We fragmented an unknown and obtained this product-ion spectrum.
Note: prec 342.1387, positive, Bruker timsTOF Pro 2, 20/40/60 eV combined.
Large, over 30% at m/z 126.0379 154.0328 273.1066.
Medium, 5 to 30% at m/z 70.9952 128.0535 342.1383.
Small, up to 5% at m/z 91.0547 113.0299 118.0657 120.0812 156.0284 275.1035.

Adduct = [M+H]+
Precursor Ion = C17H20N5OS+
Fragments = 273.1066 C15H17N2OS+, 154.0328 C7H8NOS+, 126.0379 C6H8NS+
Formula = C17H19N5OS
Groups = amide, benzene ring, thiazole
Smiles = CCc1nc(C)c(C(=O)NCc2ccc(Cn3cncn3)cc2)s1
Name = 2-ethyl-4-methyl-N-({4-[(1H-1,2,4-triazol-1-yl)methyl]phenyl}methyl)-1,3-thiazole-5-carboxamide
